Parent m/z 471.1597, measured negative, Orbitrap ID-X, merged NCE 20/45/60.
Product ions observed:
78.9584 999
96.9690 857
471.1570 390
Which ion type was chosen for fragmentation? [M-H]-
Composition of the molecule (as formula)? C22H30FO8P
Chemical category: Lipids and lipid-like molecules > Steroids and steroid derivatives > Pregnane steroids
Proposed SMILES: C1(O)CC2(C)C(CC(C)C2(O)C(=O)COP(=O)(O)O)C2CCC3=CC(=O)C=CC3(C)C12F
